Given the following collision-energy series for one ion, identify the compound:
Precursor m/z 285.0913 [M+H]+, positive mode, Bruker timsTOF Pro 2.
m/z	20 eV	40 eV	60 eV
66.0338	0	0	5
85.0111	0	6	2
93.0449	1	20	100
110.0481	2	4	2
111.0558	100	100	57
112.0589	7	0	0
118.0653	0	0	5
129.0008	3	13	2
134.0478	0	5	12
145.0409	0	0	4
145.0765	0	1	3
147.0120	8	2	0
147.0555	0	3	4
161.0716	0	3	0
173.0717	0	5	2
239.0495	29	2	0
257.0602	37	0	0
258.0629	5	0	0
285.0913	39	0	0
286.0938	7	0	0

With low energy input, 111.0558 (C5H7N2O+) is the prominent product ion; with high energy input, 93.0449 (C5H5N2+) is.
Q: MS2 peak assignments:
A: 257.0602 C10H13N2O4S+; 239.0495 C10H11N2O3S+; 134.0478 C7H6N2O+; 129.0008 C5H5O2S+; 111.0558 C5H7N2O+; 93.0449 C5H5N2+
Q: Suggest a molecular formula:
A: C12H16N2O4S
Q: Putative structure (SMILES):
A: CCOc1ncccc1NC(=O)C1CCS(=O)(=O)C1
Q: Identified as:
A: N-(2-ethoxypyridin-3-yl)-1,1-dioxo-1lambda6-thiolane-3-carboxamide
